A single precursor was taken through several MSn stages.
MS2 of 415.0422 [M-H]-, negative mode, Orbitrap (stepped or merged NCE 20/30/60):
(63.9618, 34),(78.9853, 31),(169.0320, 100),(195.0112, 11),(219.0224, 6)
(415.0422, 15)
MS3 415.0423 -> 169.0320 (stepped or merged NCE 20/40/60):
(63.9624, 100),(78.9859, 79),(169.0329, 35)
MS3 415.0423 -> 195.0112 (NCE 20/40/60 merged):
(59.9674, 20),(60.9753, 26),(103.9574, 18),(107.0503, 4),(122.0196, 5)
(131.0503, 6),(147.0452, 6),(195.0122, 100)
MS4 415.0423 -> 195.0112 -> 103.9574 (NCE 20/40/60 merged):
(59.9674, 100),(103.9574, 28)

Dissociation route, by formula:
C19H15N2O5S2- -(C11H6N2O3S)-> C8H9O2S-
C19H15N2O5S2- -(C10H8N2O2S)-> C9H7O3S- -(C7H7)-> C2O3S-
FORMULA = C19H16N2O5S2
SMILES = Cc1ccc(S(=O)(=O)CC(=O)Nc2nc(-c3ccc4c(c3)OCO4)cs2)cc1
